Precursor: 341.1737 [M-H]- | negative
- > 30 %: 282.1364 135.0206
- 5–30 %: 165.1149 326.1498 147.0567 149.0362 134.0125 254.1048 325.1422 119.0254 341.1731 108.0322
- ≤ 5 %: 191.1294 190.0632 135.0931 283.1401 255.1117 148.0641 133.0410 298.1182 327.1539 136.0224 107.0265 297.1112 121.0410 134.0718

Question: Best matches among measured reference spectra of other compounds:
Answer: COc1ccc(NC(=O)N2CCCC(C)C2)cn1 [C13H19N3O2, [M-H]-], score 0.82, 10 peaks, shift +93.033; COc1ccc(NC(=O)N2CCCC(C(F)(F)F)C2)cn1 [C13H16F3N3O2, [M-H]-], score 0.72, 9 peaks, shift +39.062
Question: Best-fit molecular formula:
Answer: C17H22N6O2
Question: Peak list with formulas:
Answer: 282.1364 C15H16N5O-, 165.1149 C8H13N4-, 135.0206 C6H3N2O2-
Question: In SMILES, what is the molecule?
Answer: COc1ccc(NC(=O)N2CCC(c3nnc4n3CCC4)CC2)cn1
Question: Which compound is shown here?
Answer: N-(6-methoxypyridin-3-yl)-4-{5H,6H,7H-pyrrolo[2,1-c][1,2,4]triazol-3-yl}piperidine-1-carboxamide
Question: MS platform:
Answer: Bruker timsTOF Pro 2
Question: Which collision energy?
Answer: 40 eV
Question: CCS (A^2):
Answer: 198.8
